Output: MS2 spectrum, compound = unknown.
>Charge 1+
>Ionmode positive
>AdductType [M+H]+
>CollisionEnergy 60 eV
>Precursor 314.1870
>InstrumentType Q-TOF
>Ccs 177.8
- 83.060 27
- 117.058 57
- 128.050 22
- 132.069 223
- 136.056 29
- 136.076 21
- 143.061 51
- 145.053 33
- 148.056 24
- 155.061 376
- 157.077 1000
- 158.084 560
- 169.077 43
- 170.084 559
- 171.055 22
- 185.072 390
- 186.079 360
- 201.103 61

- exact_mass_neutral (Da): 313.1790
- Formula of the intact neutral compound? C18H23N3O2
- rdbe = 9
- Moieties: amide, methoxy, benzene ring, imidazole
- SMILES: COc1ccc(C(NC(=O)C(C)C2CC2)c2nccn2C)cc1
